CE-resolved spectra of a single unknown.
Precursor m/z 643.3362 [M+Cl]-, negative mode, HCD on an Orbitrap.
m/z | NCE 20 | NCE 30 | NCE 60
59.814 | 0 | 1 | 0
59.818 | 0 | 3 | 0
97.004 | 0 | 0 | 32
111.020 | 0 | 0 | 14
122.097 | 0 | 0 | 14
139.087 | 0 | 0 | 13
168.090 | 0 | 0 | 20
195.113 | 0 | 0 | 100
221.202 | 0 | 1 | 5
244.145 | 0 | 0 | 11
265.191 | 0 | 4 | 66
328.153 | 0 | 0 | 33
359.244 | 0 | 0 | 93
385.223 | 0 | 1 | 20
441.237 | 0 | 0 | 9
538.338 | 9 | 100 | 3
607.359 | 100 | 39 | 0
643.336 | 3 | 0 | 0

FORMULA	C33H48N6O5
SMILES	CCC(C)C(NC(=O)C(CC1CCCCC1)NC(=O)c1ccno1)C(=O)NCc1cccc(C(=O)N2CCC(CN)CC2)c1
